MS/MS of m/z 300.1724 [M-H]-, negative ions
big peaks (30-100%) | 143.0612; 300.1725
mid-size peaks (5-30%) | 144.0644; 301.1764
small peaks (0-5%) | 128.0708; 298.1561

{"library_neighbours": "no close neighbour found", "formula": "C17H23N3O2", "fragments": "143.0612 C9H7N2-", "smiles": "CC(C)C(O)CNC(=O)C(C)n1ccnc1-c1ccccc1", "name": "N-(2-hydroxy-3-methylbutyl)-2-(2-phenyl-1H-imidazol-1-yl)propanamide", "instrument": "Bruker timsTOF Pro 2", "collision_energy": "stepped 20/40/60 eV", "ccs": "176.4"}
